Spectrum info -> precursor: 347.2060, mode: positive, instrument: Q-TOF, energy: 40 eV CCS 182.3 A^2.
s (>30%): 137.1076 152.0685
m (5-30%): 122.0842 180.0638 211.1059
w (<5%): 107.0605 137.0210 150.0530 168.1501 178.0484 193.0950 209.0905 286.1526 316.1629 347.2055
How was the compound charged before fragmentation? [M+H]+
Mass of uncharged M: 346.1980
What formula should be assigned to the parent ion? C16H26F3N4O+
Assign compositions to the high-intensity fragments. 211.1059 C8H14F3N2O+; 152.0685 C6H9F3N+; 137.1076 C8H13N2+
What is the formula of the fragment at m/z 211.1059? C8H14F3N2O+
m/z 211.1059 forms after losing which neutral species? C8H12N2
State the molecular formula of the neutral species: C16H25F3N4O
What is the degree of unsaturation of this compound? 5
Groups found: amide; tertiary amine; pyrrolidine; pyrazole; trifluoromethyl
Identity: (3S,4S)-N-[(5-tert-butyl-1H-pyrazol-3-yl)methyl]-N,1-dimethyl-4-(trifluoromethyl)pyrrolidine-3-carboxamide
In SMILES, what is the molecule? CN1CC(C(=O)N(C)Cc2cc(C(C)(C)C)[nH]n2)C(C(F)(F)F)C1
